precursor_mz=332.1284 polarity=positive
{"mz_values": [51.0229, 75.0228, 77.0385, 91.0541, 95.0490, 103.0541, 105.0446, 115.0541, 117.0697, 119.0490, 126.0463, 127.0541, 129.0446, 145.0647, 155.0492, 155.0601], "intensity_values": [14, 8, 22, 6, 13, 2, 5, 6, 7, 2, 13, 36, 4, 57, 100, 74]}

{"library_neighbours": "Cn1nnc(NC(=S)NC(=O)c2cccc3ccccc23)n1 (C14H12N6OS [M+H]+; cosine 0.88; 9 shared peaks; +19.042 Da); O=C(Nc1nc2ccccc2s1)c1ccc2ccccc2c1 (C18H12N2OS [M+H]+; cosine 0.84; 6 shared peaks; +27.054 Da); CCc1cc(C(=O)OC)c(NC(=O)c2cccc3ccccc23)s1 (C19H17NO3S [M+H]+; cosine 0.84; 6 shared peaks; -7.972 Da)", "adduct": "[M+H]+", "candidate_formulas": "C21H17NO3 (+0.8 ppm), C8H20Cl2FN9 (+2.6 ppm), C11H23FNO7P (+4.6 ppm); 30 CHNOPSFCl formulas within 5 ppm", "formula": "C21H17NO3", "fragments": "155.0492 C11H7O+, 145.0647 C10H9O+, 127.0541 C10H7+, 126.0463 C10H6+, 77.0385 C6H5+", "smiles": "CN1C(=O)C(O)(CC(=O)c2cccc3ccccc23)c2ccccc21", "instrument": "Orbitrap ID-X, MSn scans merged into one pseudo-MS2", "collision_energy": "merged NCE 15/20/40/60"}
